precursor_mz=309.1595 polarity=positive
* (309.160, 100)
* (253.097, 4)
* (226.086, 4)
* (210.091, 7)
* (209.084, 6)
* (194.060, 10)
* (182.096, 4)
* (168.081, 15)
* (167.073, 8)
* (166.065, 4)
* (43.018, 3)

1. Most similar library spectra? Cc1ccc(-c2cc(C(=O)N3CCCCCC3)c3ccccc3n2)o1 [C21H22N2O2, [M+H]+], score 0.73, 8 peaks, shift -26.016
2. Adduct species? [M+H]+
3. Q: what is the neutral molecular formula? C19H20N2O2
4. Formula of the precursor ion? C19H21N2O2+
5. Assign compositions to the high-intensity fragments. 210.091 C14H12NO+; 209.084 C14H11NO+; 194.060 C13H8NO+; 168.081 C12H10N+; 167.073 C12H9N+
6. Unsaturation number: 11
7. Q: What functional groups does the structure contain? amide; benzene ring; pyridine; furan
8. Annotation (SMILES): c1ccc2nc(-c3ccc(C)o3)cc(C(=O)NCCCC)c2c1
9. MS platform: Orbitrap ID-X
10. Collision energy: stepped or merged NCE 20/60
